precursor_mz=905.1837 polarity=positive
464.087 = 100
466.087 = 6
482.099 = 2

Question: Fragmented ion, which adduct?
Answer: [2M+Na]+
Question: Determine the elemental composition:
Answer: C19H18F3N3O4S
Question: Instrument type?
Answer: Bruker timsTOF Pro 2
Question: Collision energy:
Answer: 40 eV
Question: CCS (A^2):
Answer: 275.2
